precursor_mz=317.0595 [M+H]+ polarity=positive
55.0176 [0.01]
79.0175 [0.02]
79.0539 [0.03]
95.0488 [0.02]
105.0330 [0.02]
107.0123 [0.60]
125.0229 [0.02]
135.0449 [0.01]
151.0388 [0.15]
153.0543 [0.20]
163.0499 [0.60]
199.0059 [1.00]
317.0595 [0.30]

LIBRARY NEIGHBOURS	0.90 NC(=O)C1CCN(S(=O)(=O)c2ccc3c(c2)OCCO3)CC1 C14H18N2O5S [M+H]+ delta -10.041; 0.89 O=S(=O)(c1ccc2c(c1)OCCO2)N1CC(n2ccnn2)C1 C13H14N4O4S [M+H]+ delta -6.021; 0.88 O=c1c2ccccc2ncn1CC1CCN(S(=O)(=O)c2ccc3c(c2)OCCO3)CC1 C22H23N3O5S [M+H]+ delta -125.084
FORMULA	C15H12N2O4S
FRAGMENTS	199.0059 C8H7O4S+, 107.0123 C6H3O2+
SMILES	O=S(=O)(c1ccc2c(c1)OCCO2)n1cnc2ccccc21
INSTRUMENT	Orbitrap ID-X
COLLISION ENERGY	merged NCE 20/30/60
